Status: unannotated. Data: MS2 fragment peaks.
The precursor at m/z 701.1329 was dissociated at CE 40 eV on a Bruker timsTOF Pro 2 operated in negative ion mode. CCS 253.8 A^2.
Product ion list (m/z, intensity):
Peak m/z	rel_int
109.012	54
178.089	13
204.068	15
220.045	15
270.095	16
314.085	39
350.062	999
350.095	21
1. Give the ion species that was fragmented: [2M-H]-
2. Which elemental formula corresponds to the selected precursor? C34H35Cl2N2O6S2-
3. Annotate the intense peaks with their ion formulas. 350.062 C17H17ClNO3S-; 314.085 C17H16NO3S-; 109.012 C6H5S-
4. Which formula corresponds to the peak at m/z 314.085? C17H16NO3S-
5. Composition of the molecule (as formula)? C17H18ClNO3S
6. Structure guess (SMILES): CC(Cc1ccc(NC(=O)CCc2ccc(Cl)s2)cc1)C(=O)O
